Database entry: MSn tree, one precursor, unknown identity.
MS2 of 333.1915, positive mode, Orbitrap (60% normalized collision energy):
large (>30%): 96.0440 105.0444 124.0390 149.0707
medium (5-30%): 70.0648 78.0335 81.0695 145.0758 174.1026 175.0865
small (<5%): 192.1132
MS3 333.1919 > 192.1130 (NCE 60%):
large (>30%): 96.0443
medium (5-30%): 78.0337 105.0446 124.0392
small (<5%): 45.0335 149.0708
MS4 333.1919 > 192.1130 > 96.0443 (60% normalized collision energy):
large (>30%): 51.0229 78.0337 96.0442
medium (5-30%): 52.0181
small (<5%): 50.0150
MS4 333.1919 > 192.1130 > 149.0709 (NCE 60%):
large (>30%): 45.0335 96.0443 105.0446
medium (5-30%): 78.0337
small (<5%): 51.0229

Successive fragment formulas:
C17H25N4O3+ -(C7H11NO2)-> C10H14N3O+ -(C5H8N2)-> C5H6NO+
C17H25N4O3+ -(C7H11NO2)-> C10H14N3O+ -(C2H5N)-> C8H9N2O+
- Precursor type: [M+H]+
- Anyone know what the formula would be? C17H24N4O3
- Give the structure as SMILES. O=C(NC1CCC(O)CC1)N1CCN(C(=O)c2ccccn2)CC1
